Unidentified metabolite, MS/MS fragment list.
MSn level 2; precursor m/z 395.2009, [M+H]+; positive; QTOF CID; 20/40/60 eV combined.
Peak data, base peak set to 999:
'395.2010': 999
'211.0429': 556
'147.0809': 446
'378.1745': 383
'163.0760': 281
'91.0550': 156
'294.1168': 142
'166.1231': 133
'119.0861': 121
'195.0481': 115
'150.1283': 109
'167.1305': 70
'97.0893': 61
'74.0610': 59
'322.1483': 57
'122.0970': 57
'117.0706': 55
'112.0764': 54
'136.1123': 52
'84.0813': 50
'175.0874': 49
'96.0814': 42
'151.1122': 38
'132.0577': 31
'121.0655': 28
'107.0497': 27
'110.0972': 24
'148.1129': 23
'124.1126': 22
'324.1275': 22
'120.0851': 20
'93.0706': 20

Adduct [M+H]+ -> M = 395.2009 - 1.0073 = 394.1936 Da
Entry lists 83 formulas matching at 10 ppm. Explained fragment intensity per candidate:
C20H28ClFN4O +0.1 ppm, 78%
C19H28FN4O2P +0.6 ppm, 76%
C18H24F2N6O2 +1.9 ppm, 99%
C20H30N2O4S +2.5 ppm, 100%
C13H25ClF2N10 +4.1 ppm, 76%
Record: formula C20H30N2O4S; mass accuracy +2.5 ppm; RDBE 7; chosen by fragment support.
Assign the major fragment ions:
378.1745 C20H28NO4S+, loss of ammonia (H3N)
294.1168 C15H20NO3S+, loss of C5H11NO
211.0429 C10H11O3S+, loss of C10H20N2O
195.0481 C10H11O2S+, loss of C10H20N2O2
166.1231 C10H16NO+, loss of C10H15NO3S
150.1283 C10H16N+, loss of C10H15NO4S
147.0809 C10H11O+, loss of C10H20N2O3S
119.0861 C9H11+, loss of C11H20N2O4S
91.0550 C7H7+, loss of C13H24N2O4S; benzyl/tropylium
With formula C20H30N2O4S, the structure that explains the spectrum is CC1(C)Cc2cc(S(=O)(=O)N3CCCCC3C3CC(N)CCO3)ccc2O1.
